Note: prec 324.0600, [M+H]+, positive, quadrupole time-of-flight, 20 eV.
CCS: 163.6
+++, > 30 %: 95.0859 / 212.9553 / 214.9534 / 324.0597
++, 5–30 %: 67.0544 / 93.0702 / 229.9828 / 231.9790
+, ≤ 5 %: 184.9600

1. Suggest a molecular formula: C15H18BrNO2
2. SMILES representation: COc1ccc(Br)c(C(=O)NC(C2CC2)C2CC2)c1
3. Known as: 2-bromo-N-(dicyclopropylmethyl)-5-methoxybenzamide
